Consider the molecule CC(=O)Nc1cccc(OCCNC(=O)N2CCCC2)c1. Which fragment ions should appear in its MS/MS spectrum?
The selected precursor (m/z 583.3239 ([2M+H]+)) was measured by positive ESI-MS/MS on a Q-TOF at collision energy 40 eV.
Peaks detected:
| peak_mz | Relative intensity |
| :--- | :--- |
| 72.081 | 6 |
| 141.103 | 55 |
| 177.105 | 2 |
| 179.082 | 4 |
| 221.093 | 8 |
| 250.157 | 8 |
| 292.166 | 100 |
CCS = 222.4
